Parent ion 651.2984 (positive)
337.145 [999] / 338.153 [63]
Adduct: [2M+Na]+
Formula: C17H19FN4O
Instrument: Bruker timsTOF Pro 2
Collision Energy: 20 eV
Ccs: 238.9
